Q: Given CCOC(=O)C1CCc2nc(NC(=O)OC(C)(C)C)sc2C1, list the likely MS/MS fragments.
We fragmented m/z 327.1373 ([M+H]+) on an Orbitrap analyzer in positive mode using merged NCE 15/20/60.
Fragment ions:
strong (>30%): 153.048 [C7H9N2S+] 271.075 [C11H15N2O4S+]
medium (5-30%): 94.065 179.028 [C8H7N2OS+] 199.054 [C8H11N2O2S+] 200.074 225.033 [C9H9N2O3S+] 227.085 [C10H15N2O2S+]
